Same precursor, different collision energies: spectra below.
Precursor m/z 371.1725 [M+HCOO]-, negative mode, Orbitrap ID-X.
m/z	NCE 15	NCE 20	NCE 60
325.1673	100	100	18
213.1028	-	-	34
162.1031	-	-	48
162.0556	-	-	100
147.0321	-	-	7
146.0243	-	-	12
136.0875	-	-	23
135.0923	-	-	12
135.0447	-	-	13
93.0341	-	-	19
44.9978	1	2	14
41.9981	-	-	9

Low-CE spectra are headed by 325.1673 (C18H21N4O2-); high-CE spectra are headed by 162.0556 (C9H8NO2-).
MS2 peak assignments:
325.1673 C18H21N4O2-; 162.1031 C9H12N3-; 162.0556 C9H8NO2-; 146.0243 C8H4NO2-; 136.0875 C7H10N3-; 135.0923 C8H11N2-; 135.0447 C8H7O2-; 93.0341 C6H5O-
Anyone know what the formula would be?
C18H22N4O2
Structure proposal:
CC(C)c1nccc(N2CCN(C(=O)c3cccc(O)c3)CC2)n1
